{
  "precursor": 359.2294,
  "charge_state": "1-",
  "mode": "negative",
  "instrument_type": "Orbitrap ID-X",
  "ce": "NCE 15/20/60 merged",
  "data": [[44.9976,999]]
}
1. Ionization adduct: [M+HCOO]-
2. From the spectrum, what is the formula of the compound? C15H30N4O3
3. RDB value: 3
4. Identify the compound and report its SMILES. COCCNC(=O)NCC1CCN(C(=O)NC(C)(C)C)CC1
